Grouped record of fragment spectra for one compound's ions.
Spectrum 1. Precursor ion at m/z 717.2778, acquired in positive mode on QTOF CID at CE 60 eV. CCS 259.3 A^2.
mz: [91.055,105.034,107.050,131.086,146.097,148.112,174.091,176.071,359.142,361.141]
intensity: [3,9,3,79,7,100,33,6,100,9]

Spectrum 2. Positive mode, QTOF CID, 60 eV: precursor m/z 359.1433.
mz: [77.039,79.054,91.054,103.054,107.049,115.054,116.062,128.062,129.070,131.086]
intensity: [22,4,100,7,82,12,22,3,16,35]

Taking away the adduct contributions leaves 358.1353 from 717.2778 as [2M+H]+; 358.1360 from 359.1433 as [M+H]+.
formula	C19H22N2O3S
fragments	from the [2M+H]+ precursor, 174.091 C11H12NO+, 148.112 C10H14N+, 146.097 C10H12N+, 131.086 C10H11+
smiles	CS(=O)(=O)c1ccc(CNC(=O)N2CCC(c3ccccc3)C2)cc1
